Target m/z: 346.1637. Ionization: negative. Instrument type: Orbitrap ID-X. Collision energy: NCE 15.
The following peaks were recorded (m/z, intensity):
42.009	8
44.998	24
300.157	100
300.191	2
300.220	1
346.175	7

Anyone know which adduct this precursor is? [M+HCOO]-. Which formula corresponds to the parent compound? C14H19N7O. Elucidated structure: CCCn1nnnc1NCc1ccc2c(c1)n(C)c(=O)n2C.
